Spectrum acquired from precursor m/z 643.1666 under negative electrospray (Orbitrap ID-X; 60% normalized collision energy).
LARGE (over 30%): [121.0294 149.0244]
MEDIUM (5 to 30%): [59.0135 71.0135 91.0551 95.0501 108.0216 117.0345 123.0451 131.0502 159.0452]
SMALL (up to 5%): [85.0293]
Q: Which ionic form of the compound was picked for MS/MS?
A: [M+HCOO]-
Q: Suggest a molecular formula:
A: C30H30O13
Q: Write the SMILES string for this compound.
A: O=C1C=CC(O)(CC(=O)OCC2OC(OC(=O)CC3(O)C=CC(=O)C=C3)C(OC(=O)Cc3ccccc3)C(O)C2O)C=C1
Q: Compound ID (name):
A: Jacaglabroside b
Q: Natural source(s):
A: Jacaranda glabra
